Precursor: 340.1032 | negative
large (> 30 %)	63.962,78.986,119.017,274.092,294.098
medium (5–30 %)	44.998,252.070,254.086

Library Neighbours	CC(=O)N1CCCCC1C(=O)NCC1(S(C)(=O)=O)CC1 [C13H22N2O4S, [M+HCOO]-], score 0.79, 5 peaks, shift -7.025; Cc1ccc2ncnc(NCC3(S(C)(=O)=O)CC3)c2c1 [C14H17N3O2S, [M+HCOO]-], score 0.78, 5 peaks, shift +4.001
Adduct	[M+HCOO]-
Candidate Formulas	C8H18FN7S2 (+0.3 ppm), C12H19F2NO3S (-1.3 ppm), C8H18N5O5P (+1.5 ppm), C10H13F4N5O (-2.1 ppm); 12 CHNOPSFCl formulas within 5 ppm
Formula	C12H19F2NO3S
Fragments	294.098 C12H18F2NO3S-; 274.092 C12H17FNO3S-; 254.086 C12H16NO3S-; 119.017 C4H7O2S-; 78.986 CH3O2S-; 63.962 O2S-
Rdbe	3
Smiles	CS(=O)(=O)C1(CNC(=O)C2CCCC(F)(F)C2)CC1
Instrument	Orbitrap ID-X, MSn scans merged into one pseudo-MS2
Collision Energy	stepped or merged NCE 15/20/40/60
